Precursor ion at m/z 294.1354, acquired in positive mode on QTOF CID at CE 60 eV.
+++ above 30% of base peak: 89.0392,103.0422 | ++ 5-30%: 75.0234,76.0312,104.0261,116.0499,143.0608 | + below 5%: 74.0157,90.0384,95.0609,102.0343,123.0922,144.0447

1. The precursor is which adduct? [M+H]+
2. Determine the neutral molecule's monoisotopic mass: 293.1277
3. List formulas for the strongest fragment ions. 116.0499 C8H6N+, 103.0422 C7H5N+, 89.0392 C7H5+
4. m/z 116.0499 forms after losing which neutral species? C8H10N4O
5. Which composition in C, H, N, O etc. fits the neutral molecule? C16H15N5O
6. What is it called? N-ethyl-N-(pyridin-4-yl)-4-(1H-1,2,3-triazol-1-yl)benzamide
7. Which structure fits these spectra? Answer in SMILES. CCN(C(=O)c1ccc(-n2ccnn2)cc1)c1ccncc1
